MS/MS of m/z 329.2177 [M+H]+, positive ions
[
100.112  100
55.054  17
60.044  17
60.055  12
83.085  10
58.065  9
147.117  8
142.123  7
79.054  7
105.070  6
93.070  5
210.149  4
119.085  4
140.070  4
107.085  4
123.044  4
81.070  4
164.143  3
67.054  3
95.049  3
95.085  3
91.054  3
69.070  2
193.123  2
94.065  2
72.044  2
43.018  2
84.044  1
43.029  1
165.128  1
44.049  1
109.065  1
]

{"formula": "C15H28N4O4", "fragments": "100.112 C6H14N+; 83.085 C6H11+; 60.055 CH6N3+; 60.044 C2H6NO+; 55.054 C4H7+", "rdbe": "4", "class": "Organic acids and derivatives > Carboxylic acids and derivatives > Amino acids, peptides, and analogues", "groups": "carboxylic acid, amide, alcohol, guanidine", "name": "Peramivir", "smiles": "CCC(CC)C(NC(C)=O)C1C(N=C(N)N)CC(C(=O)O)C1O", "instrument": "Orbitrap ID-X", "collision_energy": "60% (normalized)"}
